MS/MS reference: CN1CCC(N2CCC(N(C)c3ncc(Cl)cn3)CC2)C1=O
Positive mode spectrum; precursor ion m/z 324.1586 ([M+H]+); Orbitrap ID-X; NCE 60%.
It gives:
127.0862:999[C6H11N2O+] 99.0913:865[C5H11N2+] 110.0961:577[C7H12N+] 58.0649:471[C3H8N+] 44.0493:260[C2H6N+] 55.0540:253[C4H7+] 83.0726:141[C5H9N+] 70.0648:115[C4H8N+] 56.0492:82[C3H6N+] 82.0648:81[C5H8N+] 181.1334:67[C10H17N2O+] 112.1117:64[C7H14N+]
